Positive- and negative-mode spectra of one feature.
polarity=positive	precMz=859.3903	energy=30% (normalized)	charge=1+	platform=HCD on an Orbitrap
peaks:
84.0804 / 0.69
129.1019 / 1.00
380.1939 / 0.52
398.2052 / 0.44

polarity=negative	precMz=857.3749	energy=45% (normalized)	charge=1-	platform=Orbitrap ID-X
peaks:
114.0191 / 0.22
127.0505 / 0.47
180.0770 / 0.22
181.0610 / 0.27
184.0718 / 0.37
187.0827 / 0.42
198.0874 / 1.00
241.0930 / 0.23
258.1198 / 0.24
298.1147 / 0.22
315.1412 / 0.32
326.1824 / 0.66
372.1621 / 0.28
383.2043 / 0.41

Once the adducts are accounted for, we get 858.3830 from 859.3903 as [M+H]+; 858.3822 from 857.3749 as [M-H]-.
Q: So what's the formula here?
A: C33H54N12O15
Q: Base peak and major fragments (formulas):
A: from the [M-H]- precursor, 383.2043 C16H27N6O5-; 198.0874 C8H12N3O3-; 187.0827 C6H11N4O3-; 181.0610 C8H9N2O3-; 180.0770 C8H10N3O2-
Q: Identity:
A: Nonathymulin
Q: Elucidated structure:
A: CC(NC(=O)C1CCC(=O)N1)C(=O)NC(CCCCN)C(=O)NC(CO)C(=O)NC(CCC(N)=O)C(=O)NCC(=O)NCC(=O)NC(CO)C(=O)NC(CC(N)=O)C(=O)O
